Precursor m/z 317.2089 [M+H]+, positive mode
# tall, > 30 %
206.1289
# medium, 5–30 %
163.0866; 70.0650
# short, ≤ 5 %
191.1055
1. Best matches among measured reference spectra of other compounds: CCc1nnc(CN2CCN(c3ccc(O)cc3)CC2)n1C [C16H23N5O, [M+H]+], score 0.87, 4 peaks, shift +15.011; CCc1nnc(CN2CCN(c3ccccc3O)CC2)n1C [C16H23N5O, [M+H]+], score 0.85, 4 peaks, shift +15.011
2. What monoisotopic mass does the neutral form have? 316.2012
3. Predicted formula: C16H24N6O
4. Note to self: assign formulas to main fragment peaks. 206.1289 C11H16N3O+, 191.1055 C10H13N3O+, 163.0866 C9H11N2O+, 70.0650 C4H8N+
5. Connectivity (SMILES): CCn1c(C)nnc1CN1CCN(c2cncc(OC)c2)CC1
6. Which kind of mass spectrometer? Orbitrap ID-X
7. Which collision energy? 30% (normalized)
